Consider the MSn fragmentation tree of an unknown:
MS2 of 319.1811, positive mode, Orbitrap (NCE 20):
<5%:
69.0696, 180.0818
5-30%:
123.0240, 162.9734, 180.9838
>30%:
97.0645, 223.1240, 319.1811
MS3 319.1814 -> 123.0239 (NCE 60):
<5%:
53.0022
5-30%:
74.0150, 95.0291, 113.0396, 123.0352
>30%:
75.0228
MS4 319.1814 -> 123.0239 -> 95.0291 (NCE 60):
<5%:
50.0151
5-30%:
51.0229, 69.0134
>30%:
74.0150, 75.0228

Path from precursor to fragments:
C18H24FN2O2+ -(C11H20N2O)-> C7H4FO+ -(CO)-> C6H4F+
{"adduct": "[M+H]+", "formula": "C18H23FN2O2", "smiles": "CC1(C)CC1C(=O)N1CCCN(C(=O)c2ccc(F)cc2)CC1"}
